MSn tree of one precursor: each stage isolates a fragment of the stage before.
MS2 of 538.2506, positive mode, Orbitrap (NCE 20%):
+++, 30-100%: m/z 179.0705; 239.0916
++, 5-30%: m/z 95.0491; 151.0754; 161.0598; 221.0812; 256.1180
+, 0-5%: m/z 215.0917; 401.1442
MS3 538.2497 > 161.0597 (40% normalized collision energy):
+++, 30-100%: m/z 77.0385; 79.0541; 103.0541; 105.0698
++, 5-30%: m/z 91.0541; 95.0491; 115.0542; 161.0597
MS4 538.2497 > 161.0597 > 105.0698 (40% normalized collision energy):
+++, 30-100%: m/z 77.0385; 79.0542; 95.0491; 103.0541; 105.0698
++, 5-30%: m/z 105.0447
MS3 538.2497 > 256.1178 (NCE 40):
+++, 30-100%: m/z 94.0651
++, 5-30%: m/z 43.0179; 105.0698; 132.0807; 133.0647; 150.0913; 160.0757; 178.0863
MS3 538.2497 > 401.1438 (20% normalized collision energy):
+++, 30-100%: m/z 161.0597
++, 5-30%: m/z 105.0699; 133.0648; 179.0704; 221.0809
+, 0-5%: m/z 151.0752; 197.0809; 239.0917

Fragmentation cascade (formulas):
C23H40NO13+ -(C13H31NO11)-> C10H9O2+ -(C2O2)-> C8H9+
C23H40NO13+ -(C5H15NO3)-> C18H25O10+
Which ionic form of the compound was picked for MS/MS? [M+NH4]+
Determine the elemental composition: C23H36O13
Classify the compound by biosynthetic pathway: Terpenoids; Monoterpenoids; Iridoids monoterpenoids
Any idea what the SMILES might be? CC(=O)OCC1(O)C(O)CC2C(COC3OC(CO)C(O)C(O)C3O)=COC(OC(=O)CC(C)C)C21
